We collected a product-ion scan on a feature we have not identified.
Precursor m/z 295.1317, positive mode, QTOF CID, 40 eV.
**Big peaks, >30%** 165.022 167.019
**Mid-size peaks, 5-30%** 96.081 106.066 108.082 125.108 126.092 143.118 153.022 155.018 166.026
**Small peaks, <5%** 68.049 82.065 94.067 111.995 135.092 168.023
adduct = [M+H]+
formula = C14H19ClN4O
smiles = NCC1(O)CCN(Cc2cnc3ccc(Cl)cn23)CC1
